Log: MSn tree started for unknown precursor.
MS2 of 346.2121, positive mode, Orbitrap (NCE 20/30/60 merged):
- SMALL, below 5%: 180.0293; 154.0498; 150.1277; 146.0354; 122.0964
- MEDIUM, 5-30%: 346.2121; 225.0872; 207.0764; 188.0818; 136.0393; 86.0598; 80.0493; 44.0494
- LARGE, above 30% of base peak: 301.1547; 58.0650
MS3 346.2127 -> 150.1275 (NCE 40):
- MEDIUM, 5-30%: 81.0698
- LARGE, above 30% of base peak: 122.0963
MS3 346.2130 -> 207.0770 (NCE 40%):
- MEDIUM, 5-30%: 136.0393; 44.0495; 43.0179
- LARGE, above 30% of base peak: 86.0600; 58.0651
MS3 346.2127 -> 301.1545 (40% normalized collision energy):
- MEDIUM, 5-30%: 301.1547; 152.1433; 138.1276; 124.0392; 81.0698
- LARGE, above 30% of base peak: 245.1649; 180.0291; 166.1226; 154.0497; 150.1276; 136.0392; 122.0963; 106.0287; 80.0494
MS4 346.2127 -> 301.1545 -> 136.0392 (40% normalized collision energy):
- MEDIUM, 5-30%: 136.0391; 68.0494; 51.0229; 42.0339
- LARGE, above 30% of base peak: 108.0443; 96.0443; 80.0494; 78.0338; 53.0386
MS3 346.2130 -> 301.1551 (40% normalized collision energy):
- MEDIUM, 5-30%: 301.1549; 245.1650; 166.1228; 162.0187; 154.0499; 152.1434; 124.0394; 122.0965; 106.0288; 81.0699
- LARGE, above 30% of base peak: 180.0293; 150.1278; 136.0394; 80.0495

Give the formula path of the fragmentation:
C19H28N3O3+ -(C9H12N2O3)-> C10H16N+
C19H28N3O3+ -(C9H17N)-> C10H11N2O3+
C19H28N3O3+ -(C2H7N)-> C17H21N2O3+ -(C10H15NO)-> C7H6NO2+
Question: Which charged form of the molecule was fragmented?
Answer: [M+H]+
Question: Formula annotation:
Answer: C19H27N3O3
Question: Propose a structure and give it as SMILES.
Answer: CN(C)C(=O)Cn1cccc(C(=O)N2CCCC(C3CCC3)C2)c1=O
